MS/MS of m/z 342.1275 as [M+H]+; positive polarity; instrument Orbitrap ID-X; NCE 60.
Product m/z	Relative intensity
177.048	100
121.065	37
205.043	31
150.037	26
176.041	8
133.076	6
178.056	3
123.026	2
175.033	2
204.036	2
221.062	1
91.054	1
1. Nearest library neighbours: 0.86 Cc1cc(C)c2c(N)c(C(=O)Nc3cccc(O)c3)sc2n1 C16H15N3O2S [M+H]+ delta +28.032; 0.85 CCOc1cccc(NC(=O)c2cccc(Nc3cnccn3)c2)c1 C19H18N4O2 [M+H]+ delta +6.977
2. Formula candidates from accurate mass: C11H19N9S2 (-0.8 ppm), C18H19N3O2S (+1.2 ppm), C10H15N9O5 (+1.8 ppm), C17H21ClFNO3 (+2.4 ppm), C15H23ClF3NS (+3.1 ppm); 31 CHNOPSFCl formulas within 5 ppm
3. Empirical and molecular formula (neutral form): C18H19N3O2S
4. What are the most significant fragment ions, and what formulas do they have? 205.043 C10H9N2OS+, 177.048 C9H9N2S+, 121.065 C8H9O+
5. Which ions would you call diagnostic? 121.065 = methoxybenzyl
6. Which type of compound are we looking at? Organoheterocyclic compounds > Thienopyridines
7. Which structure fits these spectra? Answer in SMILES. COc1ccc(CNC(=O)c2sc3nc(C)cc(C)c3c2N)cc1
